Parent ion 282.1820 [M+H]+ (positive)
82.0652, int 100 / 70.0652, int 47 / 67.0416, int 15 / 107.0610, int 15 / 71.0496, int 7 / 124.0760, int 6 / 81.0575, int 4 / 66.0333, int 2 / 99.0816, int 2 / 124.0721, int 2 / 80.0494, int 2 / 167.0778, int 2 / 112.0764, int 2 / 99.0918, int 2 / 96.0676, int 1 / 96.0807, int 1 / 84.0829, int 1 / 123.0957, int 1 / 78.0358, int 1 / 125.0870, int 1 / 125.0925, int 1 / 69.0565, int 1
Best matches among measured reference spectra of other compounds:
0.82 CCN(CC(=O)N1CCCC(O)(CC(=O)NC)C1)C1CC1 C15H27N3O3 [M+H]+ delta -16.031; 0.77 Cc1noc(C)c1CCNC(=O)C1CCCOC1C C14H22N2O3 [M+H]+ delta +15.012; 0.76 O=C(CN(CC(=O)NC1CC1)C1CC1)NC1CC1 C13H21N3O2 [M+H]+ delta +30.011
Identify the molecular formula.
C14H23N3O3
Substructure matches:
urea
2D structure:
N(C(=O)NCCc1c(C)noc1C)C1CC(OCC)C1
What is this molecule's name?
1-[2-(3,5-dimethyl-1,2-oxazol-4-yl)ethyl]-3-[(1s,3s)-3-ethoxycyclobutyl]urea
MS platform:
Bruker timsTOF Pro 2
Energy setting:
60 eV
Collision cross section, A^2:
161.1
